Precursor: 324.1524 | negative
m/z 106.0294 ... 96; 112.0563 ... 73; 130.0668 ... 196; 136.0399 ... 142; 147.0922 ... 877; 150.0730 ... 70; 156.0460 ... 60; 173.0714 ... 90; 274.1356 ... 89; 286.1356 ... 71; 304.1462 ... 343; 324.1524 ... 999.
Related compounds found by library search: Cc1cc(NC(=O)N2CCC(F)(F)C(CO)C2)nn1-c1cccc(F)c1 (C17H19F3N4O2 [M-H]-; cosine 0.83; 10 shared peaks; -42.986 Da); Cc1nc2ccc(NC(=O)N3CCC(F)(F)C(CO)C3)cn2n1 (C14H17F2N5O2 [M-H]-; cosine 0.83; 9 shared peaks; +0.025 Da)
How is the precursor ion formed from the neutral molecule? [M-H]-
Enter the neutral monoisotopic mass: 325.1602
Formula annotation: C16H21F2N3O2
Exercise: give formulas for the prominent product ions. 304.1462 C16H19FN3O2-; 286.1356 C16H17FN3O-; 274.1356 C15H17FN3O-; 173.0714 C10H9N2O-; 147.0922 C9H11N2-; 136.0399 C7H6NO2-; 130.0668 C6H9FNO-; 112.0563 C6H7FN-
Proposed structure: O=C(Nc1cnc2c(c1)CCCC2)N1CCC(F)(F)C(CO)C1
Instrument: Orbitrap ID-X
Which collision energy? merged NCE 20/30/45/60
